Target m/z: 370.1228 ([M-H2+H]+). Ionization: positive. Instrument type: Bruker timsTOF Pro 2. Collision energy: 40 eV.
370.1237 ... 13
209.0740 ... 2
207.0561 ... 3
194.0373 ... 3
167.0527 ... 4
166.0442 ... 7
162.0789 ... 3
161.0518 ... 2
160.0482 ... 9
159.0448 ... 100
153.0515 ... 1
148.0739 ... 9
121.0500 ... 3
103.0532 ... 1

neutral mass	371.1304
formula	C19H21N3O3S
fragments	207.0561 C13H7N2O+, 166.0442 C7H8N3S+, 159.0448 C10H7O2+
smiles	CCOCc1c(C(=O)N2CCN(c3nccs3)CC2)oc2ccccc12
